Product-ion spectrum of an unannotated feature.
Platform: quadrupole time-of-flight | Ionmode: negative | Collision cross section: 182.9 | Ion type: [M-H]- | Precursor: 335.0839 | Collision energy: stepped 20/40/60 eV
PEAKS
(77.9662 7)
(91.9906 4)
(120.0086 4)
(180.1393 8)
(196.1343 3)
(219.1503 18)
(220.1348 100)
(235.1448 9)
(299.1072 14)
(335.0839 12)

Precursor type [M-H]-; M(neutral) = 335.0839 + 1.0073 = 336.0912 Da.
Searched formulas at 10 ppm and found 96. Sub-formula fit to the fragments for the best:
C13H21ClN2O4S +0.4 ppm, 93%
C11H23ClF2N2OS2 +1.0 ppm, 71%
C10H23F2N2O2PS2 +1.5 ppm, 64%
best_formula=C13H21ClN2O4S ppm_error=+0.4 rdbe=4
Identify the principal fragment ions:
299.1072 C13H19N2O4S-, loss of hydrogen chloride (ClH)
220.1348 C13H18NO2-, loss of ClH2NO2S
77.9662 NO2S-, loss of C13H20ClNO2
Substructures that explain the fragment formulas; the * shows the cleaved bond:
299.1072 *c1oc(C(=O)N(CC)CC(CC)CC)cc1S(N)(=O)=O
220.1348 *c1cc(C(=O)N(CC)CC(CC)CC)oc1*
77.9662 *S(N)(=O)=O
Which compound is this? 5-chloro-N-ethyl-N-(2-ethylbutyl)-4-sulfamoylfuran-2-carboxamide, C13H21ClN2O4S, SMILES CCC(CC)CN(CC)C(=O)c1cc(S(N)(=O)=O)c(Cl)o1.
